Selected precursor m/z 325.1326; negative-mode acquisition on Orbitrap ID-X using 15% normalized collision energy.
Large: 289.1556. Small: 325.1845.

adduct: [M+Cl]-
formula: C16H22N2O3
neutral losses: ClH (hydrogen chloride) to 289.1556
smiles: Cc1ccc(O)c(C(=O)NCC(=O)NC2CCCCC2)c1
